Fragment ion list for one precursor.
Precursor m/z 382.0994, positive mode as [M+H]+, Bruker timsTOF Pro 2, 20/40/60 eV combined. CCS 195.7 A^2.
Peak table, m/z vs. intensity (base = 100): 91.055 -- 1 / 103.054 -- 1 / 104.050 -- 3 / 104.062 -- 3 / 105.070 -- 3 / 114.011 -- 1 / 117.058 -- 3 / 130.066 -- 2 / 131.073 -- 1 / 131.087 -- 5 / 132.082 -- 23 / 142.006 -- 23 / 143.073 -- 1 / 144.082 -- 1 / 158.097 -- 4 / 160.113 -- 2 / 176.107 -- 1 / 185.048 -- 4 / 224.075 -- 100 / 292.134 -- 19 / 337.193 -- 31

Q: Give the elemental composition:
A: C17H20ClN3O3S
Q: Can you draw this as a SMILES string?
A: CC(NC(=O)c1cc(Cl)cn1C)c1ccc(N2CCCS2(=O)=O)cc1
